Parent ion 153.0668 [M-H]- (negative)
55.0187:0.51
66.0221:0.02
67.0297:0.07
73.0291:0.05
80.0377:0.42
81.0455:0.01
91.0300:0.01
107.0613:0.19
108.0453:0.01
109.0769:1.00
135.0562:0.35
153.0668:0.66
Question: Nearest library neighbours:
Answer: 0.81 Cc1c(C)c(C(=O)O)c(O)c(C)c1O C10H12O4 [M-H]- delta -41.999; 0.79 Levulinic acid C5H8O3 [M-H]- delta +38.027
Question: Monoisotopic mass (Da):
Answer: 154.0742
Question: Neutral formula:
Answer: C7H10N2O2
Question: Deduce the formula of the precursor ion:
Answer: C7H9N2O2-
Question: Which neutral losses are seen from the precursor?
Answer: H2O (water) to 135.0562; CO2 (carbon dioxide) to 109.0769; CH2O2 (formic acid (or H2O + CO)) to 107.0613
Question: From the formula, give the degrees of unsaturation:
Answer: 4
Question: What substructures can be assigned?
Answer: carboxylic acid, imidazole
Question: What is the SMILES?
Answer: CC(Cc1cnc[nH]1)C(=O)O
Question: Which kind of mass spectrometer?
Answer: Orbitrap ID-X, MSn scans merged into one pseudo-MS2
Question: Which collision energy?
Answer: NCE 20/30/40/60 merged
